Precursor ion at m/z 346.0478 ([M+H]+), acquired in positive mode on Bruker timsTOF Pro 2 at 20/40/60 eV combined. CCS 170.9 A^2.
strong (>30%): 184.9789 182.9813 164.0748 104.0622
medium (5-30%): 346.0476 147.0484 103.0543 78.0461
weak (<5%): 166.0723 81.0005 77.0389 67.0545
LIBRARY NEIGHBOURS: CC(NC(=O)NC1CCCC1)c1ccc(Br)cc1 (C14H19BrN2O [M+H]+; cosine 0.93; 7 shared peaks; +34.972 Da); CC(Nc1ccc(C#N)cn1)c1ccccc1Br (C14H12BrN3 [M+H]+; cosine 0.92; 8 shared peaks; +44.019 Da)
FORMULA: C14H20BrNO2S
PRECURSOR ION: C14H21BrNO2S+
GROUPS: sulfone; secondary amine; benzene ring; aryl bromide
SMILES: CC(NCC1(CS(C)(=O)=O)CC1)c1ccc(Br)cc1
